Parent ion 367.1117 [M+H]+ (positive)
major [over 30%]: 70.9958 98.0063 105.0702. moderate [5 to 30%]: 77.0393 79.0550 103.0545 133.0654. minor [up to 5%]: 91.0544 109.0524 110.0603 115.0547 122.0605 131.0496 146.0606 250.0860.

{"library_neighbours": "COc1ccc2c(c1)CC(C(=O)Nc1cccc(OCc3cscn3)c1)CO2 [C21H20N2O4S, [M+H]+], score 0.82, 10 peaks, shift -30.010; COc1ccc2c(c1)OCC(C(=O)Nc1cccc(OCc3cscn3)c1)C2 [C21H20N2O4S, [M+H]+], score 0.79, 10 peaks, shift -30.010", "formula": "C20H18N2O3S", "diagnostic_ions": "91.0544 = benzyl/tropylium, 77.0393 = phenyl", "smiles": "O=C(Nc1cccc(OCc2cscn2)c1)C1COc2ccccc2C1", "instrument": "Bruker timsTOF Pro 2", "collision_energy": "60 eV", "ccs": "182.4"}
